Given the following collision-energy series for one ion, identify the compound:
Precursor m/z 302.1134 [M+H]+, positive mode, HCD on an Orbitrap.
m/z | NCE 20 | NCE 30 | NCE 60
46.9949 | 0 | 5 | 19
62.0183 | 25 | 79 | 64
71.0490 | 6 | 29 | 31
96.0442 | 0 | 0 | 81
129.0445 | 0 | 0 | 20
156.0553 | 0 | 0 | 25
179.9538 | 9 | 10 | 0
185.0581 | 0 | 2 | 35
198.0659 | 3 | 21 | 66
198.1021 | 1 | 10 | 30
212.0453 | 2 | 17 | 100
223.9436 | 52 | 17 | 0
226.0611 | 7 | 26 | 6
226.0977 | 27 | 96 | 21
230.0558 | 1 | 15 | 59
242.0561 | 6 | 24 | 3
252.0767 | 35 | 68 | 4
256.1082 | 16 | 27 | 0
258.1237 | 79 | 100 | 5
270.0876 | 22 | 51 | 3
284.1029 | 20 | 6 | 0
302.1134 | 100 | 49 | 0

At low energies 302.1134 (C15H16N3O4+) dominates the spectrum; 212.0453 (C11H6N3O2+) does so at high energies.
Formula	C15H15N3O4
Smiles	COCCCn1c(C(=O)O)cc2c(=O)n3ccccc3nc21
